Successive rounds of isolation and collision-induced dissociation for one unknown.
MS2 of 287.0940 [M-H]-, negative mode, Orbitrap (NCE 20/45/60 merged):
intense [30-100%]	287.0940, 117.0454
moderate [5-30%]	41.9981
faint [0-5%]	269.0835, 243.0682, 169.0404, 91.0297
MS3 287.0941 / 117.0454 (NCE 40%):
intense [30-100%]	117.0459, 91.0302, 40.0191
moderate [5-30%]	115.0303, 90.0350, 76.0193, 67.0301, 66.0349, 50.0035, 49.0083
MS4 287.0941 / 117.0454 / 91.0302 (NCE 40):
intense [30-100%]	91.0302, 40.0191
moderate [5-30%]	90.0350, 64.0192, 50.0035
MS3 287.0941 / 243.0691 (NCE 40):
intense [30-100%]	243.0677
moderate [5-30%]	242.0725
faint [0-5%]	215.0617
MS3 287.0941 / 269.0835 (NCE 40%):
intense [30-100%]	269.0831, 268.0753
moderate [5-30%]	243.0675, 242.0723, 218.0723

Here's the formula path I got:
C17H11N4O-, minus C10H6N2O gives C7H5N2-, minus C2H2 gives C5H3N2-
C17H11N4O-, minus H2O gives C17H9N4-
{"formula": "C17H12N4O", "name": "N-(quinolin-3-yl)imidazo[1,2-a]pyridine-6-carboxamide", "smiles": "c1c(NC(=O)c2ccc3nccn3c2)cnc2ccccc12"}
